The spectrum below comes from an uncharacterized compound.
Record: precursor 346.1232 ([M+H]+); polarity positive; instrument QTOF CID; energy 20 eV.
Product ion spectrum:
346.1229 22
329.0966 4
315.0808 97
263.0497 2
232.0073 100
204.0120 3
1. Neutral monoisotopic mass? 345.1147
2. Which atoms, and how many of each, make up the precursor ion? C17H20N3O3S+
3. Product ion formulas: 329.0966 C17H17N2O3S+, 315.0808 C16H15N2O3S+, 232.0073 C11H6NO3S+
4. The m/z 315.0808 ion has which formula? C16H15N2O3S+
5. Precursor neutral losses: H3N (ammonia) to 329.0966, CH5N (methylamine) to 315.0808
6. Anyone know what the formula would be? C17H19N3O3S
7. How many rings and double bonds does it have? 10
8. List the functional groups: amide; primary amine; benzene ring; thiazole
9. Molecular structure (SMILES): CN(C(=O)c1cnc(-c2ccc3c(c2)OCO3)s1)C(CN)C1CC1
